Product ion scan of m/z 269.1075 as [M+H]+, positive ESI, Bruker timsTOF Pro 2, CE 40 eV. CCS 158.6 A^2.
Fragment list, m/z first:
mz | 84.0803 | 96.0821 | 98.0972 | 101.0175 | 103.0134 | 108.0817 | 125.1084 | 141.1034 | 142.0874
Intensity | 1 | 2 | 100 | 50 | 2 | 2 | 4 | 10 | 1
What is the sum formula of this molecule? C11H16N4O2S
Putative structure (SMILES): Cc1nnsc1C(=O)N1CCC(C)CC1C(N)=O
Identify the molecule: 4-methyl-1-(4-methyl-1,2,3-thiadiazole-5-carbonyl)piperidine-2-carboxamide
